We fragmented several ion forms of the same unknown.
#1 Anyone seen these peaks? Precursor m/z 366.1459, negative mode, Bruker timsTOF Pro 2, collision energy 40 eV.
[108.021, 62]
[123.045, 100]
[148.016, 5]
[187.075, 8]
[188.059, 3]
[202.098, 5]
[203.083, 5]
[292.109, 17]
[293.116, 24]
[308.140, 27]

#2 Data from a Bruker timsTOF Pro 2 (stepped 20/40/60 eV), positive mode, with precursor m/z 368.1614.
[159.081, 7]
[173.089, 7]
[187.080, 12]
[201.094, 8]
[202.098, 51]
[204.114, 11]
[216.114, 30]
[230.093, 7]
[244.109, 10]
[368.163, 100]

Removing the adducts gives 367.1532 from 366.1459 as [M-H]-, 367.1541 from 368.1614 as [M+H]+.
Q: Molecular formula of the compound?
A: C20H21N3O4
Q: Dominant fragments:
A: from the [M+H]+ precursor, 244.109 C13H14N3O2+, 230.093 C12H12N3O2+, 216.114 C12H14N3O+, 204.114 C11H14N3O+, 202.098 C11H12N3O+
Q: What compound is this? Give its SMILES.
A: COc1cccc(OCC(=O)Nc2cc(-c3cccc(OC)c3)nn2C)c1
Q: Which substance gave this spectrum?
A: 2-(3-methoxyphenoxy)-N-[3-(3-methoxyphenyl)-1-methyl-1H-pyrazol-5-yl]acetamide
